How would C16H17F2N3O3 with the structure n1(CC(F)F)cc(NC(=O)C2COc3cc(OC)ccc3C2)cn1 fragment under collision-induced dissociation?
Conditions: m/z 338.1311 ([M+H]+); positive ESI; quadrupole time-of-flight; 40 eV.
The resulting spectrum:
<pre>
* 77.039 / 3
* 79.055 / 3
* 94.044 / 2
* 103.055 / 11
* 105.070 / 12 "C8H9+"
* 107.050 / 4 "C7H7O+"
* 109.065 / 6
* 120.058 / 3
* 121.060 / 7
* 131.050 / 3 "C9H7O+"
* 135.081 / 53
* 137.060 / 100 "C8H9O2+"
* 146.053 / 6 "C5H6F2N3+"
* 148.069 / 30 "C5H8F2N3+"
* 160.069 / 16 "C6H8F2N3+"
* 163.076 / 89
* 174.048 / 4 "C6H6F2N3O+"
* 184.069 / 10 "C8H8F2N3+"
* 191.071 / 3 "C11H11O3+"
* 202.079 / 42 "C8H10F2N3O+"
</pre>
CCS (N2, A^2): 181.6
